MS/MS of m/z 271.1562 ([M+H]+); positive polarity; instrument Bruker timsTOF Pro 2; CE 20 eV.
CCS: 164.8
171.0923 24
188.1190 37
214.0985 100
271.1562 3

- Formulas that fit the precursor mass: C15H18N4O (+3.2 ppm), C11H23FO6 (+3.9 ppm), C9H20F2N4O3 (-5.3 ppm); 16 CHNOPSFCl formulas within 10 ppm
- Suggest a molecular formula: C15H18N4O
- Precursor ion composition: C15H19N4O+
- Double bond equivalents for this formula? 9
- Translate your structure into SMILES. C1CC1NC(=O)NCCc1ccn(-c2ccccc2)n1
